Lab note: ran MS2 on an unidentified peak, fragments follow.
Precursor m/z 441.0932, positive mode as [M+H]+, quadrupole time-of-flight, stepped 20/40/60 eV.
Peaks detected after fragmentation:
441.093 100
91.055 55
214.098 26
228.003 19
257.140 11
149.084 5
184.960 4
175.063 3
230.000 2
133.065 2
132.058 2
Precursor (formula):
C21H22BrN4O2+
Characteristic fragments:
91.055 = benzyl/tropylium
Top-ranked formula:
C21H21BrN4O2
What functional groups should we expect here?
urea; benzene ring; pyrazole; aryl bromide
Top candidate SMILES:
Cc1cc(NC(=O)N2CCOc3c(Br)cccc3C2)nn1Cc1ccccc1
